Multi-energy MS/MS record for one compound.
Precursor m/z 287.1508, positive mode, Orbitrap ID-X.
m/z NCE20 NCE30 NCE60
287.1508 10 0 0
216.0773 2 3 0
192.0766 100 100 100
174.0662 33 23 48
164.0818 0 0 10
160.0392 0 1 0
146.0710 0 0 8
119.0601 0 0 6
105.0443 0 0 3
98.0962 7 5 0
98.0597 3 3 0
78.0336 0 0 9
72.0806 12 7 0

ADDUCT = [M+H]+
FORMULA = C15H18N4O2
SMILES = Cc1cc(C)n2ncc(C(=O)N3CCOCC34CC4)c2n1
